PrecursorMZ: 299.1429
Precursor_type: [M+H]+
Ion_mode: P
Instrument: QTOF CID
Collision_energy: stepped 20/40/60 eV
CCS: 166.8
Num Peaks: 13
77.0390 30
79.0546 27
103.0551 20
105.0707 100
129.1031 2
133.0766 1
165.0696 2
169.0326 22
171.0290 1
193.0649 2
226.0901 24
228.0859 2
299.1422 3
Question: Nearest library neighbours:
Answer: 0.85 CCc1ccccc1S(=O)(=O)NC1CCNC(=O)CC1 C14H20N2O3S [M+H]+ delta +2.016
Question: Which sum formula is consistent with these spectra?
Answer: C14H22N2O3S
Question: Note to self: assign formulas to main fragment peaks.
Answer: 226.0901 C11H16NO2S+; 169.0326 C8H9O2S+; 105.0707 C8H9+; 103.0551 C8H7+; 77.0390 C6H5+
Question: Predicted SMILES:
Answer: CCNC(=O)CN(CC)S(=O)(=O)c1ccc(C)cc1C
